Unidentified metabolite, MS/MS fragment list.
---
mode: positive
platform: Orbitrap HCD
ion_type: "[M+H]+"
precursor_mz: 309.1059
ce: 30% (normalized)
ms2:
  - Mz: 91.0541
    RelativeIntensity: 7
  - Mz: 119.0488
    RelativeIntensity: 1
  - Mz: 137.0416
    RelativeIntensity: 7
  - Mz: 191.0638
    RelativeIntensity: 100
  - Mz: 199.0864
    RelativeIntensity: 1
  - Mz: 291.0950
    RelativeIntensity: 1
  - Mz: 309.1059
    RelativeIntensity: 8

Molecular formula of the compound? C18H16N2OS
Structure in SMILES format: O=C(Cc1ccccc1)Nc1ncc(Cc2ccccc2)s1
Record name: N-(5-benzyl-1,3-thiazol-2-yl)-2-phenylacetamide
